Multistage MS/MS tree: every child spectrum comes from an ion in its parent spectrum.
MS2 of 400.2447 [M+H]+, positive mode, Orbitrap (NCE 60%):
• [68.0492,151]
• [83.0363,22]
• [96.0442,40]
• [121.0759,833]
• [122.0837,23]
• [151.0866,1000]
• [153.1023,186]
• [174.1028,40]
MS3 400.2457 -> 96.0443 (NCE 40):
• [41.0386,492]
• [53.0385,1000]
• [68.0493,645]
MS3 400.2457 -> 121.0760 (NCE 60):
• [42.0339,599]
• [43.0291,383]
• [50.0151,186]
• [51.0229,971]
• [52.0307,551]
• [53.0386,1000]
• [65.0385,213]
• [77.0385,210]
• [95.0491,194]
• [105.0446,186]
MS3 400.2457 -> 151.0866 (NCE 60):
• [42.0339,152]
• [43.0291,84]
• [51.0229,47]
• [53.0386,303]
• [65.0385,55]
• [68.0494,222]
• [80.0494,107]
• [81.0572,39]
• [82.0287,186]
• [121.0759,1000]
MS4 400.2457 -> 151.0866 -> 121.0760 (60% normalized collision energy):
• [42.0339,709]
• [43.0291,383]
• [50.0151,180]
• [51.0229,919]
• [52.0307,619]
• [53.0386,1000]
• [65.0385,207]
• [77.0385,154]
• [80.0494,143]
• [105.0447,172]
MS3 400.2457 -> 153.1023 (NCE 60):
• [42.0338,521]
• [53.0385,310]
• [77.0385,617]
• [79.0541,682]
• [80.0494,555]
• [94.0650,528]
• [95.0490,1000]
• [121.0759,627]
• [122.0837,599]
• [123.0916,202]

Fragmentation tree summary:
C20H30N7O2+ -(C13H21N5O2)-> C7H9N2+
C20H30N7O2+ -(C12H19N5O)-> C8H11N2O+ -(CH2O)-> C7H9N2+
C20H30N7O2+ -(C12H17N5O)-> C8H13N2O+
{"formula": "C20H29N7O2", "smiles": "n1c(C(=O)NC)nc(N2CCC(NCc3nn(C)c4c3COCC4)C2)c(C)c1C"}
